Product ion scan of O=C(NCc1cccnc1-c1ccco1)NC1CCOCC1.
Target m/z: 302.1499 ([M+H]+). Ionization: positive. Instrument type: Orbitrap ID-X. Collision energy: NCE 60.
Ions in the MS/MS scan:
[130.0650, 100]
[158.0599, 45]
[201.0658, 27]
[131.0603, 6]
[103.0541, 4]
[175.0866, 3]
[67.0541, 3]
